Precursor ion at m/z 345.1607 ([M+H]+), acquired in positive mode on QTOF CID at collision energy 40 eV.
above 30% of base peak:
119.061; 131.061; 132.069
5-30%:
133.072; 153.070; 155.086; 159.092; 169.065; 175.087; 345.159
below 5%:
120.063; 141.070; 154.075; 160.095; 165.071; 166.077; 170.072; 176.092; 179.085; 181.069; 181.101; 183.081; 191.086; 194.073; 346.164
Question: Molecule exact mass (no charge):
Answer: 344.1525
Question: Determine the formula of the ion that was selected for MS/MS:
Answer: C22H21N2O2+
Question: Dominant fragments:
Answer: 132.069 C8H8N2+; 131.061 C8H7N2+; 119.061 C7H7N2+
Question: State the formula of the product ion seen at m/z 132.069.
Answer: C8H8N2+
Question: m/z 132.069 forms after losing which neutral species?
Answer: C14H13O2
Question: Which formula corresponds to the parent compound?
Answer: C22H20N2O2
Question: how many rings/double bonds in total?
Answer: 14
Question: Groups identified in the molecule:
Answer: alcohol, benzene ring, imidazole
Question: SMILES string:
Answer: OC(COc1ccc(-c2ccccc2)cc1)Cn1cnc2ccccc21
